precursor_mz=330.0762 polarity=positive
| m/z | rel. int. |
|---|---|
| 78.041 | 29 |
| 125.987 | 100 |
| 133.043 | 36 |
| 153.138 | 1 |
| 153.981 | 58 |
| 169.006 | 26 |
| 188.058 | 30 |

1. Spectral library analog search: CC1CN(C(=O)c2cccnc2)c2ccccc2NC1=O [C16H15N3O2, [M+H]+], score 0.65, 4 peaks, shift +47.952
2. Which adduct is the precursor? [M+H]+
3. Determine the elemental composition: C15H12ClN5O2
4. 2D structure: COc1ccc(Cl)cc1C(=O)Nc1ccc(-n2cnnn2)cc1
5. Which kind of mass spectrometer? Bruker timsTOF Pro 2
6. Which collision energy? 60 eV
7. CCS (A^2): 186.1
